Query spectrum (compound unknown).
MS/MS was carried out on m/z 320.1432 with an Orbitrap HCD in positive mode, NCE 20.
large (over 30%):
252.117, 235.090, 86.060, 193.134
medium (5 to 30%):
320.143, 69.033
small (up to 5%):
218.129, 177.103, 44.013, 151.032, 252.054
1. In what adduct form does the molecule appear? [M+H]+
2. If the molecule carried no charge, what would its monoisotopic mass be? 319.1354
3. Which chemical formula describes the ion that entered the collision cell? C16H22N3O2S+
4. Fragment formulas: 252.117 C12H18N3OS+; 235.090 C12H15N2OS+; 193.134 C11H17N2O+; 86.060 C4H8NO+; 69.033 C4H5O+
5. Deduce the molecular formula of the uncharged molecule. C16H21N3O2S
6. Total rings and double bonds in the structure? 8
7. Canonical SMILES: CC(C)CC(=O)Nc1ccc(NC(=S)NC(=O)C2CC2)cc1
8. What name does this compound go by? N-({4-[(3-methylbutanoyl)amino]phenyl}carbamothioyl)cyclopropanecarboxamide
